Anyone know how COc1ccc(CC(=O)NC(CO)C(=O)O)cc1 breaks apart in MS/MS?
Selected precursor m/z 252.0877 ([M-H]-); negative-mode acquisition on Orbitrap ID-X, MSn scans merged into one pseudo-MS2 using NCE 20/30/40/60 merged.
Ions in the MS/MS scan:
Major: 74.0246 [C2H4NO2-] 104.0351 [C3H6NO3-]. Moderate: 72.0090 [C2H2NO2-] 222.0767 [C11H12NO4-] 252.0873 [C12H14NO5-]. Minor: 106.0422 [C7H6O-] 132.0212 [C8H4O2-] 190.0869 [C11H12NO2-].
